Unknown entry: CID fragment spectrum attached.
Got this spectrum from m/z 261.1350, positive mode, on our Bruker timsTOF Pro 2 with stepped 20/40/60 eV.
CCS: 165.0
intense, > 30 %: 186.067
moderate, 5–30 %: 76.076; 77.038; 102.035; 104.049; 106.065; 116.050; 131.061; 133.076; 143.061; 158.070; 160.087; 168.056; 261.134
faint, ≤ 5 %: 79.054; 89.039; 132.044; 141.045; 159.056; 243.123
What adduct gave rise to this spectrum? [M+H]+
Identify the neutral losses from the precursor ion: H2O (water) to 243.123
Diagnostic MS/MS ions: 77.038 = phenyl
Neutral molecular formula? C13H16N4O2
Substructures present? alcohol; urea; benzene ring; pyrazole
SMILES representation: O=C(NCCCO)Nc1cnn(-c2ccccc2)c1
